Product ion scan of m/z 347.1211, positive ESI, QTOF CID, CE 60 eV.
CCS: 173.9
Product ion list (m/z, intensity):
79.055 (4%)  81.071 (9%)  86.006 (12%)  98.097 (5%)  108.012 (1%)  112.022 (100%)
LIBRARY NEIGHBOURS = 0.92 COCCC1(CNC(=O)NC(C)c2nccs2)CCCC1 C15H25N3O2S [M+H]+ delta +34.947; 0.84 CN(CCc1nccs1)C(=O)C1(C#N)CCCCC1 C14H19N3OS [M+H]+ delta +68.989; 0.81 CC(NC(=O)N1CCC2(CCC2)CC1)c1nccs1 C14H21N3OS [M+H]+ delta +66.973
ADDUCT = [M+H]+
FORMULA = C13H22N4O3S2
RDBE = 5
SMILES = CC(NC(=O)NC1CCCCC1NS(C)(=O)=O)c1nccs1
